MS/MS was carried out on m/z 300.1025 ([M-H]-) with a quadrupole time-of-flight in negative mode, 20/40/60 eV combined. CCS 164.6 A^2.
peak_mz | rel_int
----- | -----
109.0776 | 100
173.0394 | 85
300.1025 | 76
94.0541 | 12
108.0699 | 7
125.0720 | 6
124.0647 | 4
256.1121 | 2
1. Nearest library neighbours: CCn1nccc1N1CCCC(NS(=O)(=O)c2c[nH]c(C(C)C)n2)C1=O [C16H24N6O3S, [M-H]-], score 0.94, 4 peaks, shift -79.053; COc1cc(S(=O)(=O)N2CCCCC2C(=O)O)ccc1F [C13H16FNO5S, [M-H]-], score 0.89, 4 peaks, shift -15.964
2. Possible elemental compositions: C12H19N3O4S (+0.5 ppm), C13H12FN7O (+3.5 ppm), C13H15N7S (-3.9 ppm), C16H11N7 (+7.3 ppm); 42 CHNOPSFCl formulas within 10 ppm
3. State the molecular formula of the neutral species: C12H19N3O4S
4. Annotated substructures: carboxylic acid, sulfonamide, pyrrolidine, imidazole
5. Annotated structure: n1c(S(=O)(=O)N2C(C)CCC2C(=O)O)c[nH]c1C(C)C
